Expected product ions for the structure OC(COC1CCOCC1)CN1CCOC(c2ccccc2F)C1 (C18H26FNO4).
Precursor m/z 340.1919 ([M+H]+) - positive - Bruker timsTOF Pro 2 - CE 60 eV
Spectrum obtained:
strong (>30%): 103.0547 [C8H7+] 123.0610 [C8H8F+] 109.0453 [C7H6F+] 148.0565 [C9H7FN+] 150.0717 [C9H9FN+] 164.0880 [C10H11FN+]
medium (5-30%): 135.0485 [C8H6FN+] 77.0395 136.0570 [C8H7FN+] 118.0656 [C8H8N+] 194.0987 [C11H13FNO+] 147.0610 [C10H8F+] 162.0718 [C10H9FN+] 137.0637 [C8H8FN+] 133.0457 [C9H6F+] 135.0614 [C9H8F+]
Collision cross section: 177.8
